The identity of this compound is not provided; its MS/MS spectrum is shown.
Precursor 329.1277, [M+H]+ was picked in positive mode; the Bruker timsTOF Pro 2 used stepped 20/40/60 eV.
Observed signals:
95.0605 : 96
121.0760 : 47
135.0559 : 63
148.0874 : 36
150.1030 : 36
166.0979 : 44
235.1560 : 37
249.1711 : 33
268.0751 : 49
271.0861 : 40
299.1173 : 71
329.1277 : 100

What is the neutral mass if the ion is [M+H]+? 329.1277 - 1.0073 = 328.1204 Da.
Even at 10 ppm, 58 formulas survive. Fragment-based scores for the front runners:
C13H20N4O4S -0.3 ppm, 89%
C11H14F2N8O2 -1.1 ppm, 76%
C12H18FN6O2P -2.6 ppm, 87%
Result: C13H20N4O4S explains the most MS/MS signal at -0.3 ppm, RDBE 6.
Can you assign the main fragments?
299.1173 C12H19N4O3S+, loss of formaldehyde (CH2O)
271.0861 C10H15N4O3S+, loss of C3H6O
268.0751 C11H14N3O3S+, loss of C2H7NO
166.0979 C8H12N3O+, loss of C5H9NO3S
135.0559 C7H7N2O+, loss of C6H14N2O3S
121.0760 C7H9N2+, loss of C6H12N2O4S
95.0605 C5H7N2+, loss of C8H14N2O4S
Putative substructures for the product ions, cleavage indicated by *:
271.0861 *S(=O)(=O)N1CC(C(=O)NC)C(c2cnn(C)c2)C1
268.0751 *C1CN(S(=O)(=O)C2COC2)CC1c1cnn(C)c1
166.0979 *C(C(=O)NC)C(*)c1cnn(C)c1
95.0605 *C(*)c1cnn(C)c1
ID: c1(C2CN(S(=O)(=O)C3COC3)CC2C(=O)NC)cnn(C)c1  FORMULA: C13H20N4O4S
